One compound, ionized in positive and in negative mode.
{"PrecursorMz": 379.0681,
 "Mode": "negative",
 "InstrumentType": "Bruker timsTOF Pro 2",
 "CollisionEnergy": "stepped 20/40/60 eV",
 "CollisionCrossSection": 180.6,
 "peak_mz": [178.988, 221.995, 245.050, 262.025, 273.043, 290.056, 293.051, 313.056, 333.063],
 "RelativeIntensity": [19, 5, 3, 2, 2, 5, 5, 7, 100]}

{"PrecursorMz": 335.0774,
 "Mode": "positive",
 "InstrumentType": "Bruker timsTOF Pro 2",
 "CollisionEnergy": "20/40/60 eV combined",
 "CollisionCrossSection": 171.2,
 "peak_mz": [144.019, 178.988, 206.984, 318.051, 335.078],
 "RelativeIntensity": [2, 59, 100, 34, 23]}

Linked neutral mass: 334.0699 from 379.0681 as [M+HCOO]-; 334.0701 from 335.0774 as [M+H]+
Neutral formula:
C14H14ClF3N2O2
What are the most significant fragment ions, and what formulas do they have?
from the [M+H]+ precursor, 318.051 C14H12ClF3NO2+; 206.984 C8H3ClF3O+
SMILES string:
C1(C(N)=O)CN(C(=O)c2ccc(Cl)c(C(F)(F)F)c2)CC1C
Best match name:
(3S,4S)-1-[4-chloro-3-(trifluoromethyl)benzoyl]-4-methylpyrrolidine-3-carboxamide
